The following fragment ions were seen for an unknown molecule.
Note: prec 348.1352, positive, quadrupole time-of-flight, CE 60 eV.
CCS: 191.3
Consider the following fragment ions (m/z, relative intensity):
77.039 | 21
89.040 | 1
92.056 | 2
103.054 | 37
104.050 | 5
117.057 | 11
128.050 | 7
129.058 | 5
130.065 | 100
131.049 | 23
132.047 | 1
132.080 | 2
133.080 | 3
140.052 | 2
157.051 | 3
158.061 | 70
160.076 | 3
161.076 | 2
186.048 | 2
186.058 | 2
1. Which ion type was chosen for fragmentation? [M+H]+
2. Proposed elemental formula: C20H17N3O3
3. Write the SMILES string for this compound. Cc1nc(-c2ccco2)ccc1C(=O)Nc1ccc2c(c1)CCC(=O)N2
